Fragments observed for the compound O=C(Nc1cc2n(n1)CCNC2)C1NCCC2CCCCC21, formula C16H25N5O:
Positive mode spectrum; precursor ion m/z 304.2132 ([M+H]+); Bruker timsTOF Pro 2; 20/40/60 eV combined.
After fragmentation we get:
m/z	intensidade	atribuição
67.055	30	C5H7+
109.102	111	C8H13+
138.128	999	C9H16N+
139.098	180	C6H11N4+
149.083	32	C7H9N4+
167.093	41	C7H11N4O+
304.214	235	C16H26N5O+
